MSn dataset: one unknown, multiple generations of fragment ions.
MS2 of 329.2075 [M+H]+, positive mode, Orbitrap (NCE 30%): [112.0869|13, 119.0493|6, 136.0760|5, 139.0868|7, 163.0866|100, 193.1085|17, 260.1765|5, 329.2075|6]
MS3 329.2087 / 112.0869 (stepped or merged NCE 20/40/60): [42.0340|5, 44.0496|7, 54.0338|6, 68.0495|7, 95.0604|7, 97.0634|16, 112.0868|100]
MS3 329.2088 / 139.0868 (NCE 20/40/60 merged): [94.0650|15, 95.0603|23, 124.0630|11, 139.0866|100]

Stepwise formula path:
C17H25N6O+, minus C12H15N3O gives C5H10N3+
1. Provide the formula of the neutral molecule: C17H24N6O
2. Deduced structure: Cn1nc2c(c1C(=O)N1CCCC(Cn3ccnn3)C1)CCCC2
3. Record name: 2-methyl-3-{3-[(1H-1,2,3-triazol-1-yl)methyl]piperidine-1-carbonyl}-4,5,6,7-tetrahydro-2H-indazole
